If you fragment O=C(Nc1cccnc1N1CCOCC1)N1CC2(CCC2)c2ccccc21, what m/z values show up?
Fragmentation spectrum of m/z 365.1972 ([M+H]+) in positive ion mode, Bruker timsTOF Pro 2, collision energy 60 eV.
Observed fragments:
# dominant (> 30 %)
120.0564 [C6H6N3+],130.0658 [C9H8N+],134.0719 [C7H8N3+],136.0515 [C6H6N3O+],162.0671 [C8H8N3O+]
# intermediate (5–30 %)
91.0300 [C5H3N2+],107.0609 [C6H7N2+],117.0581 [C8H7N+],119.0249 [C6H3N2O+],128.0500 [C9H6N+],132.0464 [C8H6NO+],135.0563 [C7H7N2O+],141.0706 [C11H9+],143.0737 [C10H9N+],158.0606 [C10H8NO+],160.0514 [C8H6N3O+],167.0735 [C12H9N+],168.0813 [C12H10N+],206.0932 [C10H12N3O2+]
Collision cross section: 190.1
